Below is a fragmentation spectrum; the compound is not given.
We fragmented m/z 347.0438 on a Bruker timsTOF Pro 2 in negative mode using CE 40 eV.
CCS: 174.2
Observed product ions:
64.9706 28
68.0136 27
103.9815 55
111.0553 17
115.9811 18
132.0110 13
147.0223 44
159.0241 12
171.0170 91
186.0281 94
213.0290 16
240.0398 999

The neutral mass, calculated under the [M-H]- assumption, is 347.0438 + 1.0073 = 348.0511 Da.
Accurate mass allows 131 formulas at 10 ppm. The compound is C12H11F3N4O3S (+2.0 ppm, 8 rings plus double bonds).
Given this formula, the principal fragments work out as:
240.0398 C10H5F3N3O-, loss of C2H5NO2S
186.0281 C7H3F3N3-, loss of C5H7NO3S
147.0223 C4H7N2O2S-, loss of C8H3F3N2O
103.9815 C2H2NO2S-, loss of C10H8F3N3O
Conclusion: 2-methyl-5-{3-[2-(trifluoromethyl)pyridin-4-yl]-1,2,4-oxadiazol-5-yl}-1lambda6,2-thiazolidine-1,1-dione, C12H11F3N4O3S, CN1CCC(c2nc(-c3ccnc(C(F)(F)F)c3)no2)S1(=O)=O.
